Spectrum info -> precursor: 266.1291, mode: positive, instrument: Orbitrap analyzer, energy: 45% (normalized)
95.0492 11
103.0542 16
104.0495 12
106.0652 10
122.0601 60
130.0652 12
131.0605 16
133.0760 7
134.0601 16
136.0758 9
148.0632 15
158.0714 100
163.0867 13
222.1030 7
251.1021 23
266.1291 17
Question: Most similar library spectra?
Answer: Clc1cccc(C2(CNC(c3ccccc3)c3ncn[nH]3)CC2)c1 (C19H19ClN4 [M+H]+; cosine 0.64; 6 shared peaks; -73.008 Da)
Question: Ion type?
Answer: [M+H]+
Question: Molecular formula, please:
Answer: C16H15N3O
Question: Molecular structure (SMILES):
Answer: COc1ccc(Nc2ccn(-c3ccccc3)n2)cc1
